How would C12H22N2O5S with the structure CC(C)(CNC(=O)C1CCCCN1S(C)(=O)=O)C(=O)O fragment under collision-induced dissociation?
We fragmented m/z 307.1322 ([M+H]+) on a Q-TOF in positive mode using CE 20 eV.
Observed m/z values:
- Abundant, over 30%: 162.0591 [C6H12NO2S+] 261.1271 [C11H21N2O3S+] 289.1225 [C12H21N2O4S+]
- Less abundant, 5 to 30%: 84.0817 [C5H10N+]
- Low abundance, up to 5%: 219.0801 [C8H15N2O3S+] 307.1326 [C12H23N2O5S+]
